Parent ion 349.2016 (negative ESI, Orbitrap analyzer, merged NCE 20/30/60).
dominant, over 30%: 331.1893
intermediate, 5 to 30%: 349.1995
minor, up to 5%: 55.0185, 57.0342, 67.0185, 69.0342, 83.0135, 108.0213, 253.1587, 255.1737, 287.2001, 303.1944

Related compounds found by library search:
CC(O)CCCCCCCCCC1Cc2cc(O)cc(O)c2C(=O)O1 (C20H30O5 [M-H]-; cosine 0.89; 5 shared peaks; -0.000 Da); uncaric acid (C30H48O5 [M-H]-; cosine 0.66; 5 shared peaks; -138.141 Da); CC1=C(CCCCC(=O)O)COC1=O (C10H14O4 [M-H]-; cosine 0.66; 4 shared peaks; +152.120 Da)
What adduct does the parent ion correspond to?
[M-H]-
MONOISOTOPIC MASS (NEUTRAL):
350.2093
Which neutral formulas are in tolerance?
C18H32F2O2S (-0.7 ppm), C20H30O5 (-1.3 ppm), C13H27FN6O4 (+3.1 ppm), C13H27F5N4O (-4.6 ppm); 13 CHNOPSFCl formulas within 5 ppm
Determine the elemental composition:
C20H30O5
State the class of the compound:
Lipids and lipid-like molecules > Prenol lipids > Terpene lactones
From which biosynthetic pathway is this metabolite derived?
Terpenoids; Diterpenoids
Structure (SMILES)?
C=C1CCC2C(C)(CO)C(O)CCC2(C)C1CC(O)C1=CCOC1=O
Taxonomic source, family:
Acanthaceae
